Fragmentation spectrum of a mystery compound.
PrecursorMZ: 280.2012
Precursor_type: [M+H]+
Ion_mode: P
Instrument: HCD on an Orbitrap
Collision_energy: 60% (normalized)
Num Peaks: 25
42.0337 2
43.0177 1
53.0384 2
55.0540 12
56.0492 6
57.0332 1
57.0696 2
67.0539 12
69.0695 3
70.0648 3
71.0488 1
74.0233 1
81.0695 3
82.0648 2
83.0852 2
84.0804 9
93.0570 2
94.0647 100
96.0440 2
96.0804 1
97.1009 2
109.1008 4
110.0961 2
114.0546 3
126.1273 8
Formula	C15H25N3O2
Smiles	CCC1(CO)CCN(C(=O)NCc2cccn2C)CC1
